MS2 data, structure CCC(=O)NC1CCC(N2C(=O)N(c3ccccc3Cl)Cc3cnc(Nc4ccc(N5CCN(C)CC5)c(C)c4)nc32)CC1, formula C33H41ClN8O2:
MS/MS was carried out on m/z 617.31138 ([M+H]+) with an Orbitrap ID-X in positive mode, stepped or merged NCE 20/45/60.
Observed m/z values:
58.06503|30 "C3H8N+";70.06492|47 "C4H8N+";74.05979|54 "C3H8NO+";81.06969|31 "C6H9+";99.09150|41 "C5H11N2+";154.12262|99 "C9H16NO+";172.08711|51;226.10921|28;252.12474|100 "C14H14N5+";254.14064|98 "C14H16N5+";311.19883|66;464.19757|85 "C24H27ClN7O+"
